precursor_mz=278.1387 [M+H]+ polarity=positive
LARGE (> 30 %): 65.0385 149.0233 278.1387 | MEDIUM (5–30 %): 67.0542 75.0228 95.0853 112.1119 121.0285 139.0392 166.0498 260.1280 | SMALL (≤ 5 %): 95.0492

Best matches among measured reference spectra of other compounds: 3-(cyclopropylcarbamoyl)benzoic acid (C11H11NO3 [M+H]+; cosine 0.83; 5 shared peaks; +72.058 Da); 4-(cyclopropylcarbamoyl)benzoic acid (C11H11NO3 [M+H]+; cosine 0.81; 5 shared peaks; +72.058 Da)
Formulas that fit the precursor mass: C15H19NO4 (+0.1 ppm), C10H20ClN5O2 (+3.1 ppm), C10H19F4NO3 (+4.8 ppm); 10 CHNOPSFCl formulas within 5 ppm
Formula: C15H19NO4
Structure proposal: O=C(O)c1ccc(C(=O)N2CCCC2CCCO)cc1
MS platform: Orbitrap ID-X, MSn scans merged into one pseudo-MS2
Which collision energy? stepped or merged NCE 20/30/40/60
